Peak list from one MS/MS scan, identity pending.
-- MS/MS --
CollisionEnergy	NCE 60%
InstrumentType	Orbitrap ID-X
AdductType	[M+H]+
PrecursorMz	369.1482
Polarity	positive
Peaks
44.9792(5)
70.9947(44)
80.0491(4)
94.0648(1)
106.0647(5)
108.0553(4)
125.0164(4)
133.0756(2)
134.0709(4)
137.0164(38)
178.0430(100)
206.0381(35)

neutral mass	368.1419
formula	C18H20N6OS
groups	amide; secondary amine; pyridine; piperazine; pyrazole; thiazole
smiles	Cc1nc(-c2cnn(C)c2)sc1C(=O)N1CCNCC1c1cccnc1
